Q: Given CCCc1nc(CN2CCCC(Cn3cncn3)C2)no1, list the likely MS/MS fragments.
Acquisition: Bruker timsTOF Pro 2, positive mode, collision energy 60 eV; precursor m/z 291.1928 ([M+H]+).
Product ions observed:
67.055	21	C5H7+
77.039	22	C6H5+
79.055	47	C6H7+
80.050	18	C5H6N+
81.071	23	C6H9+
82.066	21	C5H8N+
94.066	40	C6H8N+
95.073	29	C6H9N+
108.056	31	C5H6N3+
108.082	29	C7H10N+
110.097	100	C7H12N+
136.088	49	C7H10N3+
CCS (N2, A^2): 169.5
